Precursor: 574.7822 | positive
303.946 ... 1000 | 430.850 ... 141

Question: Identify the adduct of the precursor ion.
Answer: [M+NH4]+
Question: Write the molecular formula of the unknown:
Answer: C9H6I3NO3
Question: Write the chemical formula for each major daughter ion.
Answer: 430.850 C9H7I2NO3+, 303.946 C9H7INO3+
Question: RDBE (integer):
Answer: 6
Question: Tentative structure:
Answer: CC(=O)Nc1c(I)cc(I)c(C(=O)O)c1I
Question: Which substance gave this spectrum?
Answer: Acetrizoic acid
Question: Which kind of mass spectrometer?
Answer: Orbitrap ID-X
Question: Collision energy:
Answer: 20% (normalized)
